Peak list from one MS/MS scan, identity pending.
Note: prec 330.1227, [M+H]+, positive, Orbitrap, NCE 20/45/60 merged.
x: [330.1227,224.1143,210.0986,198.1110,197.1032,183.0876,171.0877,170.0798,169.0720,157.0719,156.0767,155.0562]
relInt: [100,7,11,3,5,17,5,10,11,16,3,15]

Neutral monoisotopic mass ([M+H]+): 330.1227 - 1.0073 = 329.1154 Da
Accurate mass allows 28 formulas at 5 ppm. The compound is C12H19N5O4S (-1.1 ppm, 6 rings plus double bonds).
Assign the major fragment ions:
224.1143 C9H14N5O2+, loss of C3H6O2S
210.0986 C8H12N5O2+, loss of C4H8O2S
197.1032 C8H13N4O2+, loss of C4H7NO2S
183.0876 C7H11N4O2+, loss of C5H9NO2S
171.0877 C6H11N4O2+, loss of C6H9NO2S
170.0798 C6H10N4O2+, loss of C6H10NO2S
169.0720 C6H9N4O2+, loss of C6H11NO2S
157.0719 C5H9N4O2+, loss of C7H11NO2S
155.0562 C5H7N4O2+, loss of C7H13NO2S
This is 2-[4-(cyclopropanesulfonyl)piperazin-1-yl]-4,6-dimethoxy-1,3,5-triazine (C12H19N5O4S): COc1nc(OC)nc(N2CCN(S(=O)(=O)C3CC3)CC2)n1
